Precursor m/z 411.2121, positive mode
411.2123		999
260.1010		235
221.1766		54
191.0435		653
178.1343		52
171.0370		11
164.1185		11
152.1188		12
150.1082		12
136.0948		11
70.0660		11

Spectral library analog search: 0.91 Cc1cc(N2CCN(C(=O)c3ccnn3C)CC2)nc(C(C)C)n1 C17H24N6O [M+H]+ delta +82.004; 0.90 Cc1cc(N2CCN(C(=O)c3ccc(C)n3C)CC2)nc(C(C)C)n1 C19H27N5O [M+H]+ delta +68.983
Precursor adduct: [M+H]+
Molecular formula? C19H25F3N6O
Any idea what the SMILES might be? Cc1cc(N2CCN(C(=O)c3cn(CC(F)(F)F)nc3C)CC2)nc(C(C)C)n1
Which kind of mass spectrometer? Bruker timsTOF Pro 2
Which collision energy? 20/40/60 eV combined
CCS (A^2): 198.3
